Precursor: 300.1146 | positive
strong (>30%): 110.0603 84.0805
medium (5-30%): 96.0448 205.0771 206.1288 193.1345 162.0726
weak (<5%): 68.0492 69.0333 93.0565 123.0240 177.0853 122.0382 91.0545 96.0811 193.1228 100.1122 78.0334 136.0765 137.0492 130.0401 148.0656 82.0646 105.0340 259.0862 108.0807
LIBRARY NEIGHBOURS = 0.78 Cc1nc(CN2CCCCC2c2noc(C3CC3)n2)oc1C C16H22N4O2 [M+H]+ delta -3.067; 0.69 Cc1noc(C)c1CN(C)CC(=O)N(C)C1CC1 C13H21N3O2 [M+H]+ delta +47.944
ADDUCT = [M+H-H2O]+
FORMULA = C16H16FN3O3
PRECURSOR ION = C16H15FN3O2+
FRAGMENTS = 205.0771 C11H10FN2O+; 110.0603 C6H8NO+; 96.0448 C5H6NO+; 93.0565 C6H7N+; 84.0805 C5H10N+; 69.0333 C4H5O+; 68.0492 C4H6N+
GROUPS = amide, alcohol, benzene ring, aryl fluoride
SMILES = C=CC(O)C(=O)N1CC(C)(c2nnc(-c3ccccc3F)o2)C1
INSTRUMENT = Bruker timsTOF Pro 2
COLLISION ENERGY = 40 eV
CCS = 170.6
